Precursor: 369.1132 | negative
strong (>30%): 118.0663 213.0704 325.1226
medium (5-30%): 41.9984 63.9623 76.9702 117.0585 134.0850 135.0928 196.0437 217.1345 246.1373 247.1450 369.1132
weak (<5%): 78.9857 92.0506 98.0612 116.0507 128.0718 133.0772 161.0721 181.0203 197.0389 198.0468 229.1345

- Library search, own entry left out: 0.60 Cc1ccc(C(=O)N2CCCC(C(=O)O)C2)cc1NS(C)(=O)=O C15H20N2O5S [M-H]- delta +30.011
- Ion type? [M-H]-
- Exact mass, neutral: 370.1199
- Which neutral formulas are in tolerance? C16H22N2O6S (+1.7 ppm), C15H24ClFO7 (+2.7 ppm), C14H24FO8P (+3.2 ppm); 60 CHNOPSFCl formulas within 5 ppm
- Formula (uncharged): C16H22N2O6S
- Peak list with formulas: 325.1226 C15H21N2O4S-; 247.1450 C14H19N2O2-; 246.1373 C14H18N2O2-; 213.0704 C9H13N2O2S-; 196.0437 C9H10NO2S-; 134.0850 C8H10N2-; 118.0663 C8H8N-; 76.9702 CHO2S-
- Characteristic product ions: 41.9984 = cyanate
- How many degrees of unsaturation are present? 7
- Structure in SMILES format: CC(NC(=O)C1(C(=O)O)CCOCC1)c1cccc(NS(C)(=O)=O)c1
- Which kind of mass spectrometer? Orbitrap ID-X, MSn scans merged into one pseudo-MS2
- CE: NCE 15/20/40/60 merged
